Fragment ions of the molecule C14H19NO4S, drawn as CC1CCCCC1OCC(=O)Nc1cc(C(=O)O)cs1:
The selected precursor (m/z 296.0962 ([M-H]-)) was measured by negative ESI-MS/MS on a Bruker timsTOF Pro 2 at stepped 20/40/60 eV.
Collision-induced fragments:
80.9809	21	C4HS-
98.0072	41	C4H4NS-
155.0050	31	C6H5NO2S-
187.0802	23
194.1193	74
218.1196	91
252.1067	999	C13H18NO2S-
296.0970	103	C14H18NO4S-
